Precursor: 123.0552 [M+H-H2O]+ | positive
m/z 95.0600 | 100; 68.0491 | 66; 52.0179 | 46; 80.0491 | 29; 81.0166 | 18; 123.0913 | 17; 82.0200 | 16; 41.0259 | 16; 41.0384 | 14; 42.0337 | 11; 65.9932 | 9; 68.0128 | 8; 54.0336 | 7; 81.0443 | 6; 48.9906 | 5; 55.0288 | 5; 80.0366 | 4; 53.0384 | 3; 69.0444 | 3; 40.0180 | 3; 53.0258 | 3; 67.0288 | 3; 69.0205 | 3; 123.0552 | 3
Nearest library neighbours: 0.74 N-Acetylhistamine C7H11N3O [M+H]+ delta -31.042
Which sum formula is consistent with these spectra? C6H8N2O2
Substructures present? carboxylic acid; imidazole
Putative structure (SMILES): CCc1ncc(C(=O)O)[nH]1
Which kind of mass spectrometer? Orbitrap ID-X
Which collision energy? NCE 20/30/60 merged
